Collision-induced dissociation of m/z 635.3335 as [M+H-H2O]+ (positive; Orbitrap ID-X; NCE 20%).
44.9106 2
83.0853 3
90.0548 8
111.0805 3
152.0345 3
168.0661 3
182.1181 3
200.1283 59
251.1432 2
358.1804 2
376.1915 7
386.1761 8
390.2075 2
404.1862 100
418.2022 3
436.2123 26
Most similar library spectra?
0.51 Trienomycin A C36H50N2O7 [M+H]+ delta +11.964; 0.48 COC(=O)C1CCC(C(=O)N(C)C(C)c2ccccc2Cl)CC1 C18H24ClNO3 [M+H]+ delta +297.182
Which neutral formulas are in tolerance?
C36H48N2O9 (+1.2 ppm), C28H49ClF3N8O2P (+1.7 ppm), C28H51F2N6O5PS (+3.2 ppm), C32H54ClFO10 (-3.3 ppm); 290 CHNOPSFCl formulas within 5 ppm
Which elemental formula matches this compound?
C36H48N2O9
Which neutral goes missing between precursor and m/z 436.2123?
C10H17NO3
From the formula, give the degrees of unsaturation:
14
Assign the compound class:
Carboxylic acids and derivatives
Output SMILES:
COC1C=CC=CC=CCC(OC(=O)C(C)NC(=O)C2CCCCC2)C(C)C(O)C(C)=CCCC2=C(O)C(=O)C=C(NC(=O)C1)C2=O
Name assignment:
Hydroxymycotrienin A
